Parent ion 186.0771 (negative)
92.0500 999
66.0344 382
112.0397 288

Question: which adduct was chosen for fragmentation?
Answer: [M-H]-
Question: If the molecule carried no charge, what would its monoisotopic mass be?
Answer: 187.0845
Question: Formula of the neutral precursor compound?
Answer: C8H13NO4
Question: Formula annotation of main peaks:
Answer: 92.0500 C6H6N-, 66.0344 C4H4N-
Question: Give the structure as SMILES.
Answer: COC1CC(C(=O)O)N(C(C)=O)C1
Question: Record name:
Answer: (2R,4S)-1-acetyl-4-methoxypyrrolidine-2-carboxylic acid
Question: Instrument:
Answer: Orbitrap ID-X
Question: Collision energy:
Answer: NCE 60
